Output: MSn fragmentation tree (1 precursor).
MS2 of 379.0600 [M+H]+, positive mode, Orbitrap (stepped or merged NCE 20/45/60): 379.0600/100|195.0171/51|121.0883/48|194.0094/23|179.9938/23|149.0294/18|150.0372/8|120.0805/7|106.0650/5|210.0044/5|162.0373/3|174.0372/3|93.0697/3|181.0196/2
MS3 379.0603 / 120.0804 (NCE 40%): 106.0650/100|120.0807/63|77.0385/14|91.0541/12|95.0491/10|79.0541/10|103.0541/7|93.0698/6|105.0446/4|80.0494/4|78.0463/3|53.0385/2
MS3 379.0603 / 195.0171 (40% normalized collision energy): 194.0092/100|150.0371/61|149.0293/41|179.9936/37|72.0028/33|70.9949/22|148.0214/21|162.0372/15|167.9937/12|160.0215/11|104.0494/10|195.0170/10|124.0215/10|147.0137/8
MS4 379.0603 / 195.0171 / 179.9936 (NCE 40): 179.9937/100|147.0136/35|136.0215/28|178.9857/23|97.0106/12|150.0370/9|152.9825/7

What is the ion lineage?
C17H19N2O2S3+, minus C9H9NO2S3 gives C8H10N+
C17H19N2O2S3+, minus C8H10NO2S gives C9H9NS2+, minus CH3 gives C8H6NS2+
Which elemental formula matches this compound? C17H18N2O2S3. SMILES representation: Cc1cc(C)cc(NS(=O)(=O)c2cc(-c3nc(C)cs3)sc2C)c1. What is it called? N-(3,5-dimethylphenyl)-2-methyl-5-(4-methyl-1,3-thiazol-2-yl)thiophene-3-sulfonamide.
